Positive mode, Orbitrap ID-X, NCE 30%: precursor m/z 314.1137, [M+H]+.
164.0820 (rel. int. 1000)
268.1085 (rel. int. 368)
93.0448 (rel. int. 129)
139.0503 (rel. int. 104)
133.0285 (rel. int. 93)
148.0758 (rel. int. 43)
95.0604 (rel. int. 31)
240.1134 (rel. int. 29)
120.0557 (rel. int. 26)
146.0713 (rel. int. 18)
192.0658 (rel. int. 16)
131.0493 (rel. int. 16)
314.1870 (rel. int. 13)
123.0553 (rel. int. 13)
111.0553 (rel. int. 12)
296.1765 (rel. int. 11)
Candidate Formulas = C16H15N3O4 (+0.5 ppm), C9H21ClN5O3P (-2.0 ppm), C12H19F3NO3P (+3.1 ppm), C11H16ClN7O2 (+3.3 ppm), C14H20NO5P (-4.7 ppm); 23 CHNOPSFCl formulas within 5 ppm
Formula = C16H15N3O4
Neutral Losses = CH2O2 (formic acid (or H2O + CO)) to 268.1085
Smiles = Cc1cc(C(=O)N2CCOc3ccccc3C2C(=O)O)ncn1
